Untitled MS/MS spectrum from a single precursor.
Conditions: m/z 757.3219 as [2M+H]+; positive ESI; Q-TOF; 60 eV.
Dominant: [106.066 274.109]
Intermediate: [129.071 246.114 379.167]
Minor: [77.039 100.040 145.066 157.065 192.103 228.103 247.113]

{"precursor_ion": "C44H45N4O8+", "formula": "C22H22N2O4", "smiles": "O=C(O)C1CN(C(=O)C2CC(=O)N(c3ccccc3)C2)CC1c1ccccc1"}
